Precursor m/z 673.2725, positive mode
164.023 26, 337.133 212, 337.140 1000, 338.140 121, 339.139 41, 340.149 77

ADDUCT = [2M+H]+
FORMULA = C16H20N2O6
FRAGMENTS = 337.140 C16H21N2O6+
INSTRUMENT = Bruker timsTOF Pro 2
COLLISION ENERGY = 20 eV
CCS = 243.2
